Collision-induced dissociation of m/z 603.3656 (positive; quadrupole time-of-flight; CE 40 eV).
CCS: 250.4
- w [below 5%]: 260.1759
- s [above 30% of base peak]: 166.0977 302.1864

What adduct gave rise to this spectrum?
[2M+H]+
So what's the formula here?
C17H23N3O2
Fragment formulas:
302.1864 C17H24N3O2+, 260.1759 C15H22N3O+, 166.0977 C8H12N3O+
Structure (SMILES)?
O=C1CC(c2noc(CC3CC4CCC3C4)n2)CN1C1CC1
